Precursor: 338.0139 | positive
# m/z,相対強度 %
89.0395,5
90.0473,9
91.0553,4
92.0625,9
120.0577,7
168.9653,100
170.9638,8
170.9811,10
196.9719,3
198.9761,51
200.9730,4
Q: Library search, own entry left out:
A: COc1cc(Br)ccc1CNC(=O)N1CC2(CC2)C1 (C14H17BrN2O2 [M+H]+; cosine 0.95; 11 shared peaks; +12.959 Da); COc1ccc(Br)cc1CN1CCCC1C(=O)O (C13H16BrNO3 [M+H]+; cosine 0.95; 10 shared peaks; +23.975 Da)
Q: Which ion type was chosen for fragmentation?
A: [M+H]+
Q: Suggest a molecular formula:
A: C13H12BrN3O3
Q: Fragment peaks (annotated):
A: 198.9761 C8H8BrO+, 170.9811 C7H8Br+, 168.9653 C7H6Br+, 92.0625 C7H8+, 90.0473 C7H6+
Q: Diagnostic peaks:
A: 91.0553 = benzyl/tropylium
Q: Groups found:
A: amide; methoxy; benzene ring; aryl bromide
Q: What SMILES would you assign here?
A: COc1ccc(Br)cc1Cn1nc(C(N)=O)ccc1=O
Q: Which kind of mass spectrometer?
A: Bruker timsTOF Pro 2
Q: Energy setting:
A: 40 eV
Q: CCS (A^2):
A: 165.1
